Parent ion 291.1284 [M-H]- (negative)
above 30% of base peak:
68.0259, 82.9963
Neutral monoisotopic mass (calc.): 292.1358. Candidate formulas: C14H20N4OS (-0.4 ppm), C15H21N2O2P (+5.5 ppm), C11H18F6N2 (-6.0 ppm), C13H25ClN2OS (-6.6 ppm), C6H16F4N8O (-9.0 ppm); 23 CHNOPSFCl formulas within 10 ppm. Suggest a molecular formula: C14H20N4OS. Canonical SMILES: CCC(CC)C(NC(=O)Cn1cncn1)c1cccs1. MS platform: Bruker timsTOF Pro 2. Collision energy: 60 eV. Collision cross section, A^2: 169.2.
